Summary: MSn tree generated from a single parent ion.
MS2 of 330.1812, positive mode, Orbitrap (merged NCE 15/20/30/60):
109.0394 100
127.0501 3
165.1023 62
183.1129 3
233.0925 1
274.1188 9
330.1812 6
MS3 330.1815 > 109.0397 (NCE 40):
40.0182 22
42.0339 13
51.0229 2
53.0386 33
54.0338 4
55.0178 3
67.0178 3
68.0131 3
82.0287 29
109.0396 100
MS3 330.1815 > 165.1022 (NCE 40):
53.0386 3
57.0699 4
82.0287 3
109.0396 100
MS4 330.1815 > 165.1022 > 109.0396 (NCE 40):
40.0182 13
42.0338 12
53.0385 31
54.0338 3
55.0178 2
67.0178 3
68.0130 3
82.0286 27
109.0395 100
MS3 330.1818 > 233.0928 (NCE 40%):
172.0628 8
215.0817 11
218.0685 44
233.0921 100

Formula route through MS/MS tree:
C18H24N3O3+ -(C13H19NO2)-> C5H5N2O+
C18H24N3O3+ -(C9H11NO2)-> C9H13N2O+ -(C4H8)-> C5H5N2O+
C18H24N3O3+ -(C6H11N)-> C12H13N2O3+
adduct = [M+H]+
formula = C18H23N3O3
smiles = Cc1c(C(=O)NCC(C(=O)O)c2ccccc2)cnn1C(C)(C)C
